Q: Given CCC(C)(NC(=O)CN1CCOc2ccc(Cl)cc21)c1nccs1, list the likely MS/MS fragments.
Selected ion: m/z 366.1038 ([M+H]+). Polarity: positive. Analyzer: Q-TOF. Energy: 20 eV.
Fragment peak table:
**> 30 %** 140.0534 [C7H10NS+],182.0375 [C9H9ClNO+],366.1047 [C17H21ClN3O2S+]
**5–30 %** 227.0592 [C10H12ClN2O2+]
**≤ 5 %** 169.0799 [C8H13N2S+],197.0749 [C9H13N2OS+]
